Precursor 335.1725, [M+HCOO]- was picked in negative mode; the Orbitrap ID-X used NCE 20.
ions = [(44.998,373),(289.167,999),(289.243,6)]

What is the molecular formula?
C15H22N4O2
Annotate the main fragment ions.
289.167 C15H21N4O2-
Key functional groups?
amide, pyrimidine
Give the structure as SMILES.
Cc1nccc(NC2COCCC2NC(=O)C2CC2C)n1
